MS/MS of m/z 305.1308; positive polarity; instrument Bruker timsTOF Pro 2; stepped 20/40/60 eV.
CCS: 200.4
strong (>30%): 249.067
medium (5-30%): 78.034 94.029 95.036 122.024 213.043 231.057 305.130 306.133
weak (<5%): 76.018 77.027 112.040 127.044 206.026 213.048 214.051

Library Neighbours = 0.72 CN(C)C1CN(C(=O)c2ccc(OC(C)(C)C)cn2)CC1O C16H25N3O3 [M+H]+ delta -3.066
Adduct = [M+H]+
Formula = C16H17FN2O3
Fragments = 249.067 C12H10FN2O3+; 231.057 C12H8FN2O2+; 95.036 C5H5NO+
Smiles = CC(C)(C)Oc1cc(F)ccc1NC(=O)c1cc[nH]c(=O)c1
Name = N-[2-(tert-butoxy)-4-fluorophenyl]-2-oxo-1,2-dihydropyridine-4-carboxamide
